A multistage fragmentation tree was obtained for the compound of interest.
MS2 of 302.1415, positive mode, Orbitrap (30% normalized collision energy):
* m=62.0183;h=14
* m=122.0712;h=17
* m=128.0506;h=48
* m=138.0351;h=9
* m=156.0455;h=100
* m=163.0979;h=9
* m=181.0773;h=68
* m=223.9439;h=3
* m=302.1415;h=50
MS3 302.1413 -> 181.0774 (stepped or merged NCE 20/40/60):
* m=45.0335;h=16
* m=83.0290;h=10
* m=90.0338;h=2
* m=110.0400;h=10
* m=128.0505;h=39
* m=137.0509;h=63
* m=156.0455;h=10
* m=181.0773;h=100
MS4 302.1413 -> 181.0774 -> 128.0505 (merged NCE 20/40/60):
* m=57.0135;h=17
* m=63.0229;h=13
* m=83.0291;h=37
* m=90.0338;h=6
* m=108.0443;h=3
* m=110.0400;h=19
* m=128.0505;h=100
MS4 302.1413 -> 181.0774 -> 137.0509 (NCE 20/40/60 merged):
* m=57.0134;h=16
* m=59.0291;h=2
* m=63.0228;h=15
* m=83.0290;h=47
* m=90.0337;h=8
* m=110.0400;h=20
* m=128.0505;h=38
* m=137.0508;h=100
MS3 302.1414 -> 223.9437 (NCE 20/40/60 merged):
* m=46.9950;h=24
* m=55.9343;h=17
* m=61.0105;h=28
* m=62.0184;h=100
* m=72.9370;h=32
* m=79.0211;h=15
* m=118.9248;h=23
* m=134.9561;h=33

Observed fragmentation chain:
C15H17FN5O+ -(C6H7N3)-> C9H10FN2O+ -(C2H4O)-> C7H6FN2+
Adduct	[M+H]+
Formula	C15H16FN5O
Smiles	N1(C(=O)c2ncc(F)cc2C)CCN(c2ncccn2)CC1
